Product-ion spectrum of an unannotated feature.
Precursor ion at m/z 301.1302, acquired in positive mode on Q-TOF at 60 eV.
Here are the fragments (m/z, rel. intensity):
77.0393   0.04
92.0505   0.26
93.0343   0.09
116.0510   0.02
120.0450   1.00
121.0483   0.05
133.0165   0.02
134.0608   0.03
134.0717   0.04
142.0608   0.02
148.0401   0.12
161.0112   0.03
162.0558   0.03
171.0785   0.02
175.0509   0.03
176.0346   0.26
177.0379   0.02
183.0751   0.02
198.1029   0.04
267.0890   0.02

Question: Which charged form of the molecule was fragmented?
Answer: [M+H]+
Question: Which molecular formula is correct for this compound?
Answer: C15H16N4O3
Question: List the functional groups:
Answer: amide, benzene ring, pyrazole
Question: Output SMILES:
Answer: c1ccc2c(oc(=O)n2C)c1C(=O)Nc1n[nH]c(CC)c1C
